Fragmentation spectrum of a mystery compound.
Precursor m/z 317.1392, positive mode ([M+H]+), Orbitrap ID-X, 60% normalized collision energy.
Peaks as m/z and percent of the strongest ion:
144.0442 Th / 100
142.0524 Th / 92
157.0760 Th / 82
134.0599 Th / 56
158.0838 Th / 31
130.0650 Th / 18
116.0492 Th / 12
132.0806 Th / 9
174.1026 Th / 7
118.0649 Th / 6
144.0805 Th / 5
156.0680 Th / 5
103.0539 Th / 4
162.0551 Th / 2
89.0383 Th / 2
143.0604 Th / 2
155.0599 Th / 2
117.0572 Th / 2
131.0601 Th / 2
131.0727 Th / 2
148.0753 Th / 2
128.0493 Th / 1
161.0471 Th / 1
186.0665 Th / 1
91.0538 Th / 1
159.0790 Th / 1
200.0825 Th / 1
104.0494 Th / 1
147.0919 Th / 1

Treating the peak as [M+H]+ leaves a neutral of 317.1392 - 1.0073 = 316.1319 Da.
Searched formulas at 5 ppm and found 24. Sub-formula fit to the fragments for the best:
C9H14F2N10O -0.3 ppm, 99%
C19H16N4O -1.5 ppm, 99%
C11H18ClFN8 -2.5 ppm, 67%
Rather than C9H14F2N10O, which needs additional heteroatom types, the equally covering C19H16N4O is selected (-1.5 ppm, RDBE 14).
Major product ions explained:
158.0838 C10H10N2+, loss of C9H7N2O
157.0760 C10H9N2+, loss of C9H8N2O
144.0442 C9H6NO+, loss of C10H11N3
142.0524 C9H6N2+, loss of C10H11N2O
132.0806 C9H10N+, loss of C10H7N3O
130.0650 C9H8N+, loss of C10H9N3O; indolylmethyl (quinolinium)
116.0492 C8H6N+, loss of C11H11N3O
Possible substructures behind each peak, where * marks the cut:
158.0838 *N=Cc1cn(C)c2ccccc12
157.0760 *N=Cc1cn(C)c2ccccc12
144.0442 *C(=O)c1cccc2cc[nH]c12
142.0524 *N=Cc1cn(*)c2ccccc12
Result: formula C19H16N4O, SMILES [nH]1ccc2cccc(C(=O)NN=Cc3cn(C)c4ccccc34)c12
